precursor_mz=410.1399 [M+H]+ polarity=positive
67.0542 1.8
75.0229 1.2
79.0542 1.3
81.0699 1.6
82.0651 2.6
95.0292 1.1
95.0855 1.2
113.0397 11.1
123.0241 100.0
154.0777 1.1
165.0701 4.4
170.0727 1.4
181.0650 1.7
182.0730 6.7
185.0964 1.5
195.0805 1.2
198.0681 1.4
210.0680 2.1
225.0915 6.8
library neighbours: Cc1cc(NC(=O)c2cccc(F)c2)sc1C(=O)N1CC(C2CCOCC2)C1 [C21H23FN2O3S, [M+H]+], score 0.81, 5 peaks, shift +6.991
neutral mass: 409.1326
formula: C23H20FNO5
fragments: 225.0915 C15H13O2+; 182.0730 C13H10O+; 165.0701 C13H9+; 123.0241 C7H4FO+
smiles: COc1ccc2cc(OCC3(C(=O)O)CN(C(=O)c4ccc(F)cc4)C3)ccc2c1
instrument: Orbitrap ID-X
collision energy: NCE 60
